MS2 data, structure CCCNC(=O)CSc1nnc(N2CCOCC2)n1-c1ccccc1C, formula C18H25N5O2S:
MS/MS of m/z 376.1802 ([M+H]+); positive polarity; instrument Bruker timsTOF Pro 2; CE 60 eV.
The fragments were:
mass|Int.|assignment
245.140|4|C13H17N4O+
219.072|17|C10H11N4S+
217.055|5|C10H9N4S+
214.111|8|C8H16N5S+
203.119|15|
168.078|12|
163.033|5|
159.090|11|
158.086|7|
157.077|6|
133.076|5|
131.073|20|
131.061|4|
130.066|8|
114.055|100|
112.063|3|
91.055|6|C7H7+
86.060|4|C4H8NO+
86.006|6|C3H4NS+
70.029|10|C3H4NO+
